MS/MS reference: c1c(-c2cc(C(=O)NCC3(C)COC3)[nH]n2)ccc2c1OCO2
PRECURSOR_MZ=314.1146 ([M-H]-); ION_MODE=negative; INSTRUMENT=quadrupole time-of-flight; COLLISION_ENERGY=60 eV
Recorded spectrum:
1) 90.0356[80]
2) 93.0347[33] "C6H5O-"
3) 116.0140[32]
4) 118.0304[1000]
5) 128.0376[32] "C8H4N2-"
6) 129.0456[36] "C8H5N2-"
7) 130.0425[41] "C7H4N3-"
8) 143.0259[28] "C8H3N2O-"
9) 146.0247[23]
10) 156.0341[23] "C9H4N2O-"
11) 157.0408[37] "C9H5N2O-"
12) 158.0489[103] "C9H6N2O-"
13) 159.0558[63] "C9H7N2O-"
